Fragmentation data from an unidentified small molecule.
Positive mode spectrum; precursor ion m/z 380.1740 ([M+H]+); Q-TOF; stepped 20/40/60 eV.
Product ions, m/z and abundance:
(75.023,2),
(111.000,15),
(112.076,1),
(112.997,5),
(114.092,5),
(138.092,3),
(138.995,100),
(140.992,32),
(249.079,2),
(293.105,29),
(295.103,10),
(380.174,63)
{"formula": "C19H26ClN3O3", "smiles": "C(CNC(=O)C1CCN(C(=O)c2ccccc2Cl)CC1)N1CCOCC1"}
